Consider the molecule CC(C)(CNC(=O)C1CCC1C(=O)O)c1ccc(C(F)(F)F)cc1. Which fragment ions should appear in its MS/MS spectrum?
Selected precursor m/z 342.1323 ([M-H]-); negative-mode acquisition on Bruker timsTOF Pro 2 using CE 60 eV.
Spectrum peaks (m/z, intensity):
167.0681 100 C10H9F2-
147.0615 68 C10H8F-
127.0551 33 C10H7-
124.0398 9 C6H6NO2-
96.0096 5 C4H2NO2-
109.0169 4 C5H3NO2-
121.0455 3
71.0142 3 C3H3O2-
101.0402 2
